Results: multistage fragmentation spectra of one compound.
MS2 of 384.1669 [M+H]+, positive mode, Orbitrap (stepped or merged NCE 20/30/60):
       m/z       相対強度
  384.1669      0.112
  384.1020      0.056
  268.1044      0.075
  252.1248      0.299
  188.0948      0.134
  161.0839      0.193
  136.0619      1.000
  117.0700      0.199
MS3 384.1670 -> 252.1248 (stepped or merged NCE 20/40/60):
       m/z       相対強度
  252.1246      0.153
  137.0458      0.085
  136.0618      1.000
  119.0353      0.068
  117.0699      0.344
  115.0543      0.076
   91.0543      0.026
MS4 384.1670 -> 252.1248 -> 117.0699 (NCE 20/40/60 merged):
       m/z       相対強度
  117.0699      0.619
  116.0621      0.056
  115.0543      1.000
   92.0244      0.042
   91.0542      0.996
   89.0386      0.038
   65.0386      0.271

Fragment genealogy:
C19H22N5O4+ -(C5H8O4)-> C14H14N5+ -(C5H5N5)-> C9H9+
Formula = C19H21N5O4
Smiles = OCC1OC(n2cnc3c(NC4CCc5ccccc54)ncnc32)C(O)C1O
